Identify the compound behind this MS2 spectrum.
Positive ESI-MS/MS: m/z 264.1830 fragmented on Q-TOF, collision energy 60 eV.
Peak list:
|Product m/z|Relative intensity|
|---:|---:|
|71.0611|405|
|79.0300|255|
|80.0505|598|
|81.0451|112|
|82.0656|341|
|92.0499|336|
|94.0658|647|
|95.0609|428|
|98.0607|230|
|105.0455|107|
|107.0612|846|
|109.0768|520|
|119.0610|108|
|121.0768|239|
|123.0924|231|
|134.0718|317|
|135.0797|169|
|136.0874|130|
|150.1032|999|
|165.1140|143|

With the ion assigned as [M+H]+, the free molecule has mass 264.1830 - 1.0073 = 263.1757.
Searched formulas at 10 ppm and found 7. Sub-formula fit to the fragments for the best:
C10H22FN5O2 -0.1 ppm, 14%
C11H26N3O2P -2.1 ppm, 14%
C13H21N5O +4.2 ppm, 100%
The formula C13H21N5O best accounts for the observed fragments, at +4.2 ppm and RDBE 6.
MS2 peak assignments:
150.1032 C8H12N3+, loss of C5H10N2O
109.0768 C6H9N2+, loss of C7H13N3O
107.0612 C6H7N2+, loss of C7H15N3O
95.0609 C5H7N2+, loss of C8H15N3O
80.0505 C5H6N+, loss of C8H16N4O
These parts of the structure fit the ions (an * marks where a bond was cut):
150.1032 *Cc1cc(C)nc(N(C)C)n1
109.0768 *Cc1cc(C)nc(*)n1
107.0612 *Cc1cc(C)nc(*)n1
95.0609 *c1cc(C)nc(*)n1
Structure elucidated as Cc1cc(CNC(=O)N2CCCC2)nc(N(C)C)n1; its formula is C13H21N5O.
